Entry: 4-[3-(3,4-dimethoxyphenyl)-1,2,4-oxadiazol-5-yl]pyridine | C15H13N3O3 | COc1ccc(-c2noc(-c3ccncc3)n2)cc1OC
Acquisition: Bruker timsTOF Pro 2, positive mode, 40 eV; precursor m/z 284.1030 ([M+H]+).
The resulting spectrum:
strong (>30%): 79.0428 [C5H5N+]
medium (5-30%): 163.0508 [C8H7N2O2+] 240.0775 [C13H10N3O2+]
weak (<5%): 78.0347 [C5H4N+] 106.0296 135.0554
Ion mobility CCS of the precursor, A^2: 176.3
